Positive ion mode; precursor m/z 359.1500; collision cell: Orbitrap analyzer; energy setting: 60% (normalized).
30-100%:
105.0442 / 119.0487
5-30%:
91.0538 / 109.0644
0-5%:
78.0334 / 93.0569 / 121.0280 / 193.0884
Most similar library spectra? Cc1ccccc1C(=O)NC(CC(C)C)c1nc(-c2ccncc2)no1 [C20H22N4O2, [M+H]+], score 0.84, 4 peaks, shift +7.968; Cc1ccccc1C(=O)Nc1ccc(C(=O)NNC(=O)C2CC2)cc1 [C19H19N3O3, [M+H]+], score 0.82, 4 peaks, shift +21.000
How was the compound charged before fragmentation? [M+H]+
Formula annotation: C21H18N4O2
PRECURSOR_FORMULA: C21H19N4O2+
Peak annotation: 119.0487 C8H7O+, 105.0442 C6H5N2+, 91.0538 C7H7+
Unsaturation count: 15
Propose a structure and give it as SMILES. Cc1cccc(C(=O)Nc2ccc(C(=O)NN=Cc3cccnc3)cc2)c1
Substance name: 3-methyl-N-(4-{[2-(3-pyridinylmethylene)hydrazino]carbonyl}phenyl)benzamide
